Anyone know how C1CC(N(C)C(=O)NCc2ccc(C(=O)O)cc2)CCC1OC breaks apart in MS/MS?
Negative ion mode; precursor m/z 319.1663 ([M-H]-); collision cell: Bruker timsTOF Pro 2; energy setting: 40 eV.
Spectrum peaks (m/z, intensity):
|Peak|m/z|RA|Ion|
|---|---|---|---|
|1|104.049|514|C7H6N-|
|2|132.044|391|C8H6NO-|
|3|185.120|313||
|4|185.130|999|C9H17N2O2-|
|5|185.135|411||
|6|205.032|23||
|7|206.010|23||
|8|272.116|25|C15H16N2O3-|
Collision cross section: 209.8
